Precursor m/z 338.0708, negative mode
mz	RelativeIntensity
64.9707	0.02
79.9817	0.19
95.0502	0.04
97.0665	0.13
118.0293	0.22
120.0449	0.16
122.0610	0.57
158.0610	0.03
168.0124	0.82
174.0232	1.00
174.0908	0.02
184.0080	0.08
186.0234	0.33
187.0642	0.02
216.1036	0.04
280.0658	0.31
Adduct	[M-H]-
Candidate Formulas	C15H17NO6S (+1.2 ppm), C10H12F3N5O5 (-2.9 ppm), C10H18ClF4N3OS (-4.3 ppm), C13H11F6N3O (-7.5 ppm); 89 CHNOPSFCl formulas within 10 ppm
Formula	C15H17NO6S
Fragments	280.0658 C13H14NO4S-, 186.0234 C7H8NO3S-, 174.0232 C6H8NO3S-, 168.0124 C7H6NO2S-, 122.0610 C7H8NO-
Smiles	Cc1cc(S(=O)(=O)NCc2cccc(OCC(=O)O)c2)c(C)o1
Instrument	Bruker timsTOF Pro 2
Collision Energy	40 eV
Ccs	170.7
